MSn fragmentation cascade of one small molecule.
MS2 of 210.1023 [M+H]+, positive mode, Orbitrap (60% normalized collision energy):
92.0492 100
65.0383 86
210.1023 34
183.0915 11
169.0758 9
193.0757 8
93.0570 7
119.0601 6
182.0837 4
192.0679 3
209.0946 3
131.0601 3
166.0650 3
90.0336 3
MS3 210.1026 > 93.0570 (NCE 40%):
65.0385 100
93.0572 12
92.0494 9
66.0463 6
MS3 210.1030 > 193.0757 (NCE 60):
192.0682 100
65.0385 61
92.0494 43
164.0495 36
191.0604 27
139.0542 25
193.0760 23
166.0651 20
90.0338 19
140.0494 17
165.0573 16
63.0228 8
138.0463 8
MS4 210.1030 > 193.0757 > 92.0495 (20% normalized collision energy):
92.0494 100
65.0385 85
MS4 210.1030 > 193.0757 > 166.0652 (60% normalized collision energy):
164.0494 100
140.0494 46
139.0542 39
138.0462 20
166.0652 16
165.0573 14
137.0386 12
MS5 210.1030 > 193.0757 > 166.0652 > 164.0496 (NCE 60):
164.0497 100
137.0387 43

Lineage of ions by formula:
C13H12N3+ -(C7H5N2)-> C6H7N+
C13H12N3+ -(H3N)-> C13H9N2+ -(C7H3N)-> C6H6N+
C13H12N3+ -(H3N)-> C13H9N2+ -(CHN)-> C12H8N+ -(H2)-> C12H6N+
Formula: C13H11N3
Smiles: c1cccc2nc(-c3ccccc3N)[nH]c12
